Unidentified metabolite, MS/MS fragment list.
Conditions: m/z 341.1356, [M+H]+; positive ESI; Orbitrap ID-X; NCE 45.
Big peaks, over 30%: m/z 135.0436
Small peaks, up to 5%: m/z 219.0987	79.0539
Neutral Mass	340.1284
Formula	C16H16N6O3
Smiles	OCCNc1nc(NCc2ccc3c(c2)OCO3)nc2nccnc12
